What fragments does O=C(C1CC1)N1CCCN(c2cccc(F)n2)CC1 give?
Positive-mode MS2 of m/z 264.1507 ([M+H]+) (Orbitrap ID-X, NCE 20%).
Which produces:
major (above 30% of base peak) | 196.1244 [C10H15FN3+] / 264.1506 [C14H19FN3O+]
moderate (5-30%) | 69.0334 [C4H5O+] / 126.0913 [C7H12NO+]
minor (below 5%) | 58.0651 [C3H8N+] / 153.0822 [C8H10FN2+] / 194.1088 [C10H13FN3+]
